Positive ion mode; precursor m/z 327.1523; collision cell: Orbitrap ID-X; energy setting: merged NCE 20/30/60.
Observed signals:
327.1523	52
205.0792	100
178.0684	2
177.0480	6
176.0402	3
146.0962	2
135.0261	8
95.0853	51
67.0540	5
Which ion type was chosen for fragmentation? [M+H]+
Assign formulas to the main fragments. 205.0792 C11H13N2S+; 177.0480 C9H9N2S+; 176.0402 C9H8N2S+; 95.0853 C7H11+; 67.0540 C5H7+
State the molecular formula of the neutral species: C19H22N2OS
Detected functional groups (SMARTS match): amide, benzene ring, thiazole
Which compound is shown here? N-[4-(4-ethylphenyl)-1,3-thiazol-2-yl]bicyclo[2.2.1]heptane-2-carboxamide
Identify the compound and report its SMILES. CCc1ccc(-c2csc(NC(=O)C3CC4CCC3C4)n2)cc1
